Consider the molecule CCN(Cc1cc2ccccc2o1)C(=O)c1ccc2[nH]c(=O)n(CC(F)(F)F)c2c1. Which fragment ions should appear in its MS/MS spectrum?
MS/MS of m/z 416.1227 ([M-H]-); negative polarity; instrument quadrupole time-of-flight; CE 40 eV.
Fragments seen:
(127.0299,61)[C8H3N2-]  (174.0920,20)[C11H12NO-]  (194.0300,86)[C9H4F2N2O-]  (198.0667,25)[C11H8N3O-]  (222.0244,31)[C10H4F2N2O2-]  (250.0436,49)[C11H6F2N3O2-]  (257.0714,21)  (264.0588,60)[C12H8F2N3O2-]
(299.0696,39)  (318.1242,143)[C19H16N3O2-]  (328.1080,26)[C20H14N3O2-]  (348.1151,1000)[C20H15FN3O2-]  (376.1091,64)[C21H15FN3O3-]  (396.1154,470)[C21H16F2N3O3-]
Ion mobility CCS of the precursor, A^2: 200.4
